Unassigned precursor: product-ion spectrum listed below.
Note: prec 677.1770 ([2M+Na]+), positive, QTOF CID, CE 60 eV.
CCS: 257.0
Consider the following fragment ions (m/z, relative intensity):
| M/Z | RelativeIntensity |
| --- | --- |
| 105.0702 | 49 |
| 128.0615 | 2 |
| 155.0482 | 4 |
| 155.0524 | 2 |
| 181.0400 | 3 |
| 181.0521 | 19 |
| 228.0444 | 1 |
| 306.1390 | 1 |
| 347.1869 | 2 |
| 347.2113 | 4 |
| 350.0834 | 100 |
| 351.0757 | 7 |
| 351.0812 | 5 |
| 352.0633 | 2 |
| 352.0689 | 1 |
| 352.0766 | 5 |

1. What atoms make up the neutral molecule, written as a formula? C18H17NO3S
2. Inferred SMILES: Cc1cccc(CS(=O)(=O)Cc2cc(-c3ccccc3)on2)c1
